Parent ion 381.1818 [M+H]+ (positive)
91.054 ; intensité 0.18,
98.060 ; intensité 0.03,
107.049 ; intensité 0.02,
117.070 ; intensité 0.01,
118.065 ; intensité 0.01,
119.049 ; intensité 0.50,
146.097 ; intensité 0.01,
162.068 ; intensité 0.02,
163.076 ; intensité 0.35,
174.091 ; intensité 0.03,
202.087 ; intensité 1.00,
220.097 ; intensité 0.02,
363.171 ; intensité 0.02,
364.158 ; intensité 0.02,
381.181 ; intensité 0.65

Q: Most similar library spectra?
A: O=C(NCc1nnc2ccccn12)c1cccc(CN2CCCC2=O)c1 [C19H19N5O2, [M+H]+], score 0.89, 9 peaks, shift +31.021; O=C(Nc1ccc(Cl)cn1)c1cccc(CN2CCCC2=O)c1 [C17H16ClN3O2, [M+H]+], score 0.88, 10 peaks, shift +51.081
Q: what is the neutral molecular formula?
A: C22H24N2O4
Q: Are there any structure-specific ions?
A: 91.054 = benzyl/tropylium
Q: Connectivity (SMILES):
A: O=C(NCCc1ccc2c(c1)OCCO2)c1cccc(CN2CCCC2=O)c1
Q: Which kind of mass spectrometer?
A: Bruker timsTOF Pro 2
Q: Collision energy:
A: 20/40/60 eV combined
Q: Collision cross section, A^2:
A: 189.7
